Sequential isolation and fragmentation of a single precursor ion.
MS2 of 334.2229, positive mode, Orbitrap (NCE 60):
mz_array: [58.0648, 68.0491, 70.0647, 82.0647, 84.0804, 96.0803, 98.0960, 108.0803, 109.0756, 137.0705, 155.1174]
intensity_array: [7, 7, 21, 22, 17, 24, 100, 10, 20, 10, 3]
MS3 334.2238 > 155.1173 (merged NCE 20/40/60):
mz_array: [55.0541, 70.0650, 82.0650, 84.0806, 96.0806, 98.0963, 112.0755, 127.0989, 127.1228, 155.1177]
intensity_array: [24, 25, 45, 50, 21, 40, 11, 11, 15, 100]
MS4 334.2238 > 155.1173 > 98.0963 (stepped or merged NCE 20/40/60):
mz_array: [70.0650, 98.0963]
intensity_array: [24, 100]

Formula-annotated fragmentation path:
C17H28N5O2+ -(C9H13N3O)-> C8H15N2O+ -(C2H3NO)-> C6H12N+
1. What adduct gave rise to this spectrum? [M+H]+
2. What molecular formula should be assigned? C17H27N5O2
3. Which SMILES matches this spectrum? CCN1CCCC(N2CC(NC(=O)Cc3cc(C)nn3C)C2)C1=O
